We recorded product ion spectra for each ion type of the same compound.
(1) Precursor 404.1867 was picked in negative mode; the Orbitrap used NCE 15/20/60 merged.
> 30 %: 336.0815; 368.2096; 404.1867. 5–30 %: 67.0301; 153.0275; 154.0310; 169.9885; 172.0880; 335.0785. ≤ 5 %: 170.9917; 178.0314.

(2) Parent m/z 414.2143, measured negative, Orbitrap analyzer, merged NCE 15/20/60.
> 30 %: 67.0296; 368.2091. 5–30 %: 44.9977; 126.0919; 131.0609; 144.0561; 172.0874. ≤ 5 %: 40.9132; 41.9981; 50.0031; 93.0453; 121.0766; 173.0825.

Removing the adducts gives 369.2173 from 404.1867 as [M+Cl]-, 369.2161 from 414.2143 as [M+HCOO]-.
Deduce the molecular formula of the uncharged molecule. C20H27N5O2
Fragment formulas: from the [M+HCOO]- precursor, 368.2091 C20H26N5O2-; 172.0874 C10H10N3-; 144.0561 C8H6N3-; 126.0919 C7H12NO-; 67.0296 C3H3N2-
Which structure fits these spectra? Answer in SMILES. CC(CC(=O)NCc1cccnc1-n1ccnc1)NC(=O)C1CCCCC1
